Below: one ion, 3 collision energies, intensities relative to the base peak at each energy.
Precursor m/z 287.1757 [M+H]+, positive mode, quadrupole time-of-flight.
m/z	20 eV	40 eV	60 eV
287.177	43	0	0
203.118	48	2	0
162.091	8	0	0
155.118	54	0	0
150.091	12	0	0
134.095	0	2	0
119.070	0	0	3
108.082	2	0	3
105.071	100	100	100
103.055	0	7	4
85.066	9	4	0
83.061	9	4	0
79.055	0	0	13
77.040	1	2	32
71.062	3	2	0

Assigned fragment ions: 203.118 C12H15N2O+, 155.118 C8H15N2O+, 150.091 C9H12NO+, 105.071 C8H9+, 79.055 C6H7+, 77.040 C6H5+. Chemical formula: C17H22N2O2. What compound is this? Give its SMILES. C(C#N)CN(C(=O)Cc1cccc(C)c1)C1CCOCC1.
